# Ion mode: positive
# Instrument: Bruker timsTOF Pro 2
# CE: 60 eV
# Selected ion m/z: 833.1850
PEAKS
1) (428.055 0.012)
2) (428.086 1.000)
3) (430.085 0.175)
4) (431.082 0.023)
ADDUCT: [2M+Na]+
NEUTRAL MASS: 405.0970
FORMULA: C22H19N3OS2
